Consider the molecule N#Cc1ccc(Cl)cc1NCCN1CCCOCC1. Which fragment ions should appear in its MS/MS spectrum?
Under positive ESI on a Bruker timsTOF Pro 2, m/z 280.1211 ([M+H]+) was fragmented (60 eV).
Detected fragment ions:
MAJOR [over 30%]	100.0762, 111.0002, 116.0497, 117.0577, 138.0108, 143.0608, 144.0680
MODERATE [5 to 30%]	70.0656, 72.0815, 75.0235, 84.0815, 86.0970, 89.0392, 90.0466, 102.0343, 126.0348, 127.0423, 128.1079, 162.0105, 179.0370
Ion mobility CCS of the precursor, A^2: 162.6
